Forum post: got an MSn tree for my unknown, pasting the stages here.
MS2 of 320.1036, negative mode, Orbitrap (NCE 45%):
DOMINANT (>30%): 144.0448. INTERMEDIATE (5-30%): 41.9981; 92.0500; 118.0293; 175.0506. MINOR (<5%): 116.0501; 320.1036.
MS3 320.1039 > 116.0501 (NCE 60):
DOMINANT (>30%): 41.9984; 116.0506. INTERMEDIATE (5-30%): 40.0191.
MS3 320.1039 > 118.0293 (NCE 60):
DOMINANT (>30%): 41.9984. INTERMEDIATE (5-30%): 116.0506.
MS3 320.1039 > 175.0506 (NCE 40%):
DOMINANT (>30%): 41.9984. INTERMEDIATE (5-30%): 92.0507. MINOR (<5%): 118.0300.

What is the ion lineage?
C18H14N3O3- -(C10H8N2O3)-> C8H6N-
C18H14N3O3- -(C11H10N2O2)-> C7H4NO-
C18H14N3O3- -(C9H7NO)-> C9H7N2O2-
- Precursor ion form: [M-H]-
- What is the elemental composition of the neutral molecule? C18H15N3O3
- Molecular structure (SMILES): CNC(=O)c1cccc(NC(=O)c2cc3ccccc3[nH]c2=O)c1
